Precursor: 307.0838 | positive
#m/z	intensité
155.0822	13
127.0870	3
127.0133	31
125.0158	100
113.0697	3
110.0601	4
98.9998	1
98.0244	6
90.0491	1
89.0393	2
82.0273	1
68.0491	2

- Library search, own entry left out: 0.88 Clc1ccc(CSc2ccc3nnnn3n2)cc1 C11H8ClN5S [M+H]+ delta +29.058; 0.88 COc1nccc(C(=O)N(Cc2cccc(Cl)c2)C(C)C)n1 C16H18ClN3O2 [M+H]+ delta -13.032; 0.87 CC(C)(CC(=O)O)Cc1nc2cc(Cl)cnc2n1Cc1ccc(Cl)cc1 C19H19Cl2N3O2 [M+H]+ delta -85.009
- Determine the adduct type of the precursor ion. [M+H]+
- MolecularFormula: C15H15ClN2O3
- Write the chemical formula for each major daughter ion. 155.0822 C7H11N2O2+, 127.0870 C6H11N2O+, 125.0158 C7H6Cl+, 110.0601 C6H8NO+, 98.0244 C4H4NO2+
- Which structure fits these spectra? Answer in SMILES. O=C1CC(N(C(=O)Cc2ccccc2Cl)C2CC2)C(=O)N1
- Which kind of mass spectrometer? Bruker timsTOF Pro 2
- Which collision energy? 40 eV
- CCS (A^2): 165.7
